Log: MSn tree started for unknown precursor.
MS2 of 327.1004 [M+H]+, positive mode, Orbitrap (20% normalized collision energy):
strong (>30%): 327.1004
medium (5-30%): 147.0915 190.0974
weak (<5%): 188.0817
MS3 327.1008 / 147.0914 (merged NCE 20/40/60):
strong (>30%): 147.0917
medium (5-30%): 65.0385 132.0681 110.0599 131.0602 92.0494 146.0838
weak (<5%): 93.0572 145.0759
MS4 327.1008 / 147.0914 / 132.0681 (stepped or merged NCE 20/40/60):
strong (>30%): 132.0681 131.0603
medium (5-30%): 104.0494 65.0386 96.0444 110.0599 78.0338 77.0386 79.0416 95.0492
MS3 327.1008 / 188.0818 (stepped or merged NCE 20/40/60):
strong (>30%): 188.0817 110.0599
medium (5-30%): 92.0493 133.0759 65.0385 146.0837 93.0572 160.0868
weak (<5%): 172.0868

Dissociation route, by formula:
C17H16ClN4O+, minus C8H5ClN2O gives C9H11N2+, minus CH3 gives C8H8N2+
C17H16ClN4O+, minus C7H6ClN gives C10H10N3O+
Question: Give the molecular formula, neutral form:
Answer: C17H15ClN4O
Question: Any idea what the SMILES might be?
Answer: Cc1ccn2c(C(=O)NN=Cc3ccc(Cl)cc3)c(C)nc2c1
